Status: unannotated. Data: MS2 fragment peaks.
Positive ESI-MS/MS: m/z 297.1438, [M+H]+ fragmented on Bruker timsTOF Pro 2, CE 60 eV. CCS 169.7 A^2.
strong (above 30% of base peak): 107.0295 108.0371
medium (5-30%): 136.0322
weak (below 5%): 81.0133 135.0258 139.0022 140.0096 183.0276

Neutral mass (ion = [M+H]+): 297.1438 - 1.0073 = 296.1365 Da.
Neutral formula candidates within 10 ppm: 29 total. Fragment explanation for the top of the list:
C15H21FN2OS +2.2 ppm, 100%
C17H22ClFO +7.4 ppm, 95%
C17H19F3O -7.7 ppm, 95%
C17H19F3O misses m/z 140.0096; C15H21FN2OS gets it as C7H5FS+.
The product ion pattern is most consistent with C15H21FN2OS (mass error +2.2 ppm, RDBE 6).
Interpretation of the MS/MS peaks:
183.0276 C9H8FOS+, loss of C6H14N2
140.0096 C7H5FS+, loss of C8H17N2O
136.0322 C8H5FO+, loss of C7H17N2S
108.0371 C7H5F+, loss of C8H17N2OS
107.0295 C7H4F+, loss of C8H18N2OS
Interpreted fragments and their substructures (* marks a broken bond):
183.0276 *C(=O)c1ccc(F)c(CSC)c1
140.0096 *SCc1cc(*)ccc1F
136.0322 *Cc1cc(C(*)=O)ccc1F
108.0371 *Cc1cc(*)ccc1F
Answer: C15H21FN2OS, CSCc1cc(C(=O)N2CCC(N)CC2C)ccc1F
